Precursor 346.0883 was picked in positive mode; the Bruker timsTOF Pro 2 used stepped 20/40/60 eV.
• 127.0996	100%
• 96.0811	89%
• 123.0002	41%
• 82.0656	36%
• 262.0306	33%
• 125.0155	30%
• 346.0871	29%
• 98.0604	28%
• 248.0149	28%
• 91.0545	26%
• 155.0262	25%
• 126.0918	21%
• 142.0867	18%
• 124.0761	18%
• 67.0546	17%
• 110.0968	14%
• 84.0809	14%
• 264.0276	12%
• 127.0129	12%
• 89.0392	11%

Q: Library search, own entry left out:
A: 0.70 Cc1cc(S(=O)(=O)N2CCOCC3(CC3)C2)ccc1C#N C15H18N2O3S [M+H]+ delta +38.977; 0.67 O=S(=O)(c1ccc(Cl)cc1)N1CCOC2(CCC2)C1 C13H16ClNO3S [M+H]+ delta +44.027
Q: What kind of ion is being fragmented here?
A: [M+H]+
Q: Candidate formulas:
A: C13H14ClF2N5O2 (+1.8 ppm), C15H20ClNO4S (+2.5 ppm), C24H11NO2 (+5.9 ppm), C12H15F4NO6 (-7.3 ppm); 90 CHNOPSFCl formulas within 10 ppm
Q: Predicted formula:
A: C15H20ClNO4S
Q: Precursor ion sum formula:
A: C15H21ClNO4S+
Q: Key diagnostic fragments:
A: 125.0155 = chlorobenzyl; 91.0545 = benzyl/tropylium
Q: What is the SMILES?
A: c1c(Cl)cc(COC)cc1S(=O)(=O)N1CCOC2(CCC2)C1
